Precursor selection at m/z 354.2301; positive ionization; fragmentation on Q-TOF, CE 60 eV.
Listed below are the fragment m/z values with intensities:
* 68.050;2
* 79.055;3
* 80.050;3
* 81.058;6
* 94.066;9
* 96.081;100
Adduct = [M+H]+
Formula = C20H27N5O
Groups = amide, tertiary amine, benzene ring, piperidine
Name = 2-[4-(4-ethyl-4H-1,2,4-triazol-3-yl)piperidin-1-yl]-1-(2-methyl-2,3-dihydro-1H-indol-1-yl)ethan-1-one
Smiles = CC1Cc2ccccc2N1C(=O)CN1CCC(c2nncn2CC)CC1
